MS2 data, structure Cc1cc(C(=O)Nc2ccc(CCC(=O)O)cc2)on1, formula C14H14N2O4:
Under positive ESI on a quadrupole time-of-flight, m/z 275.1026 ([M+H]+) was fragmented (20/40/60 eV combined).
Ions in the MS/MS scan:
(77.0393, 30) (C6H5+)
(82.0289, 209) (C4H4NO+)
(84.0445, 66) (C4H6NO+)
(91.0545, 36) (C7H7+)
(106.0649, 42) (C7H8N+)
(107.0497, 179)
(110.0244, 98) (C5H4NO2+)
(117.0585, 25) (C8H7N+)
(118.0643, 69) (C8H8N+)
(215.0816, 999) (C12H11N2O2+)
(229.0999, 35) (C13H13N2O2+)
(257.0945, 51) (C14H13N2O3+)
Ion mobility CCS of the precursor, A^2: 165.7
